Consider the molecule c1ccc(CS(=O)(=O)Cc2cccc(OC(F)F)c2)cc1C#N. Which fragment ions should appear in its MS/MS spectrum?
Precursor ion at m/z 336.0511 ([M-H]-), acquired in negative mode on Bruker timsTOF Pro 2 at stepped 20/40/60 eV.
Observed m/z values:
102.0348,8 = C7H4N-
115.0422,9
131.0373,6
179.0047,100 = C8H5NO2S-
220.0016,3
222.0926,40
272.0899,32
336.0507,77 = C16H12F2NO3S-
CCS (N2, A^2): 166.0
